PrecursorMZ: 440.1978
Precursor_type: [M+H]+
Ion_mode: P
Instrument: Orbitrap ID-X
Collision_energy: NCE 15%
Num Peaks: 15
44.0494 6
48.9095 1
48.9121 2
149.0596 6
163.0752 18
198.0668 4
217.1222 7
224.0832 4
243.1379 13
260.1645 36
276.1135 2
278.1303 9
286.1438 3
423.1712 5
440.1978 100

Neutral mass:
439.1907
What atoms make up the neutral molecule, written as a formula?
C24H26FN3O4
Parent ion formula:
C24H27FN3O4+
Peak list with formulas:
423.1712 C24H24FN2O4+, 278.1303 C14H17FN3O2+, 260.1645 C16H22NO2+, 243.1379 C16H19O2+, 217.1222 C14H17O2+, 163.0752 C10H11O2+, 149.0596 C9H9O2+, 44.0494 C2H6N+
Inferred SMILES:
CC1c2cc3c(cc2C2(CCCC2)CN1C(=O)Nc1ccc(F)c(C(N)=O)c1)OCCO3
